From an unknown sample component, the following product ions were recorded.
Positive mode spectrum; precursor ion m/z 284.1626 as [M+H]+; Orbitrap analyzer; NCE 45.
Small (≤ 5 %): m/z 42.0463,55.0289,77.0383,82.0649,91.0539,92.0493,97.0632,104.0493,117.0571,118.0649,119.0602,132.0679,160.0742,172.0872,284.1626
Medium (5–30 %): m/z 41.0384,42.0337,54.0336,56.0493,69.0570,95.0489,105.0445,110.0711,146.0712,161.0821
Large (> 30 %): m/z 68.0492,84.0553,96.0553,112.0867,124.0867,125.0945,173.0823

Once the [M+H]+ adduct is accounted for, M = 284.1626 - 1.0073 = 283.1553 Da.
Against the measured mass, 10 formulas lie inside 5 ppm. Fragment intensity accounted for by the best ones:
C11H18FN7O -1.3 ppm, 94%
C16H20F3N +1.9 ppm, 23%
C13H21F4NO -2.1 ppm, 26%
C14H17N7 +2.8 ppm, 98%
C13H22ClN5 -3.7 ppm, 88%
On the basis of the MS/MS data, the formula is C14H17N7 (+2.8 ppm; 10 rings and double bonds).
Interpreting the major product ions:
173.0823 C9H9N4+, loss of C5H9N3
125.0945 C6H11N3+, loss of C8H7N4
124.0867 C6H10N3+, loss of C8H8N4
112.0867 C5H10N3+, loss of C9H8N4
110.0711 C5H8N3+, loss of C9H10N4
96.0553 C4H6N3+, loss of C10H12N4
84.0553 C3H6N3+, loss of C11H12N4
We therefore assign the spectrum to Cc1nnn(CC)c1CNc1cnn(-c2ccccc2)n1, a compound of formula C14H17N7.
